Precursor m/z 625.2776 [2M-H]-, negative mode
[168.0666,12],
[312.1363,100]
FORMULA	C17H19N3O3
FRAGMENTS	312.1363 C17H18N3O3-, 168.0666 C8H10NO3-
SMILES	O=C(NC1CCC(C(=O)O)CC1)c1ccnn1-c1ccccc1
INSTRUMENT	Bruker timsTOF Pro 2
COLLISION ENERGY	40 eV
CCS	244.1
